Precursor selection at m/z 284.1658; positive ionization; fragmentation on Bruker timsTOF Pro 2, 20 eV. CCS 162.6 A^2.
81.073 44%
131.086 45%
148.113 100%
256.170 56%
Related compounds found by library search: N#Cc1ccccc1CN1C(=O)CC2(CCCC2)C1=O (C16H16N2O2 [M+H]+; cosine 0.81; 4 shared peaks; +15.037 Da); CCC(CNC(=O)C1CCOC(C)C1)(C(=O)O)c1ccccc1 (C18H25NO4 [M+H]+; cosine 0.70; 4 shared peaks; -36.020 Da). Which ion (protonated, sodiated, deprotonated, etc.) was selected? [M+H-H2O]+. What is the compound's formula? C18H23NO3. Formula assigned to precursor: C18H22NO2+. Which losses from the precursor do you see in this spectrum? CO (carbon monoxide) to 256.170. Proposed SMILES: CCC(CNC(=O)C1CC=CCC1)(C(=O)O)c1ccccc1.
